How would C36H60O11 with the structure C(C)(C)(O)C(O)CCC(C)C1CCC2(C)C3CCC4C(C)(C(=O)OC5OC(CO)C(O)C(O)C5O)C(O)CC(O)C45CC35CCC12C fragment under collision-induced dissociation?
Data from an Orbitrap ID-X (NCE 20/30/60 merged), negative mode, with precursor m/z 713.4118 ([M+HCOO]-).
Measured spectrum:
73.0291 100 C3H5O2-
505.3510 68 C30H49O6-
179.0557 28 C6H11O6-
59.0135 25 C2H3O2-
89.0241 22 C3H5O3-
101.0242 22 C4H5O3-
119.0348 18 C4H7O4-
71.0135 13 C3H3O2-
